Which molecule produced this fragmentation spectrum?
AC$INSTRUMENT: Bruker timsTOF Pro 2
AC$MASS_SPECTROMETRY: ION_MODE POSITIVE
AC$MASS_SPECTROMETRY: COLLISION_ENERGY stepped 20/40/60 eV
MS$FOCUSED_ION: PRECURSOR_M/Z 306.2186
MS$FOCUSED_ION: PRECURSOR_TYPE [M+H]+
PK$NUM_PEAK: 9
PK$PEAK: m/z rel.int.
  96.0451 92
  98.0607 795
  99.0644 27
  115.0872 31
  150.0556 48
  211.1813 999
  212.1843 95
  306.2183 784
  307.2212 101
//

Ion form [M+H]+; neutral M computed as 306.2186 - 1.0073 = 305.2113.
My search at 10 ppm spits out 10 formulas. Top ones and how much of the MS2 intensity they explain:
C14H28FN3O3 -0.5 ppm, 83%
C15H32NO3P -2.2 ppm, 36%
C17H27N3O2 +3.3 ppm, 90%
C14H31N3O2S -7.8 ppm, 83%
C10H24FN9O +8.3 ppm, 42%
Formula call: C17H27N3O2 | +3.3 ppm | RDBE 6
MS2 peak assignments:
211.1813 C12H23N2O+, loss of C5H5NO
150.0556 C8H8NO2+, loss of C9H20N2
115.0872 C5H11N2O+, loss of C12H17NO
98.0607 C5H8NO+, loss of C12H20N2O
96.0451 C5H6NO+, loss of C12H22N2O
Cleavage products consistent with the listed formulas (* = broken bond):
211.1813 *CCC(=O)NCCNC1CCCCCC1
150.0556 *C(=O)CCn1ccccc1=O
115.0872 *CCC(=O)NCCN*
98.0607 *CCNC(=O)CC*
This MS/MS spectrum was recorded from O=C(CCn1ccccc1=O)NCCNC1CCCCCC1, which has the formula C17H27N3O2.
